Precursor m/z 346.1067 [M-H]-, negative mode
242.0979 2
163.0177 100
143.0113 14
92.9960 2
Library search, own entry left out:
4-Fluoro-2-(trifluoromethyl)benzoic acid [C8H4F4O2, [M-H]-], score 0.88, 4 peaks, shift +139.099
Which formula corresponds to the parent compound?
C16H17F4NO3
Fragment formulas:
163.0177 C7H3F4-; 143.0113 C7H2F3-
Hydrogen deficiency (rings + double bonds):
7
Which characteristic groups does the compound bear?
carboxylic acid, amide, benzene ring, trifluoromethyl, aryl fluoride
Title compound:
2-{1-[3-fluoro-5-(trifluoromethyl)benzoyl]azepan-4-yl}acetic acid
Structure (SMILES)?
O=C(O)CC1CCCN(C(=O)c2cc(F)cc(C(F)(F)F)c2)CC1
Instrument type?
Bruker timsTOF Pro 2
CE:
40 eV
CCS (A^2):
177.9
